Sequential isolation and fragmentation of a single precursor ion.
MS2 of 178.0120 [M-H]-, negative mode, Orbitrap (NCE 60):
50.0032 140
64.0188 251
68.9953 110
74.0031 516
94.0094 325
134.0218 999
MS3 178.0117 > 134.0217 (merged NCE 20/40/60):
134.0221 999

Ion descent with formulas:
C6H3F3NO2- -(CO2)-> C5H3F3N-
{"formula": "C6H4F3NO2", "smiles": "O=C(O)c1c[nH]c(C(F)(F)F)c1", "name": "5-(trifluoromethyl)-1H-pyrrole-3-carboxylic acid"}
